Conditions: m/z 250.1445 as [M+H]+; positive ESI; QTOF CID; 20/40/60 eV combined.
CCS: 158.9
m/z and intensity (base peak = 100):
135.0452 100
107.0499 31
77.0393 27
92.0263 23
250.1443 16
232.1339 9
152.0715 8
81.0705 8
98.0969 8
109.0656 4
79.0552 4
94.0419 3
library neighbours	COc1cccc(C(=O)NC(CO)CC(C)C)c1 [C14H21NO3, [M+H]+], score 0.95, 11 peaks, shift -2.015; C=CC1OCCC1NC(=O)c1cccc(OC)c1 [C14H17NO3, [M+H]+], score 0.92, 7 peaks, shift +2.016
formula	C14H19NO3
fragments	135.0452 C8H7O2+, 107.0499 C7H7O+, 77.0393 C6H5+
diagnostic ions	135.0452 = methylenedioxybenzyl or methoxybenzoyl; 77.0393 = phenyl
smiles	COc1cccc(C(=O)NC2CCCC2CO)c1
name	rac-N-[(1R,2S)-2-(hydroxymethyl)cyclopentyl]-3-methoxybenzamide
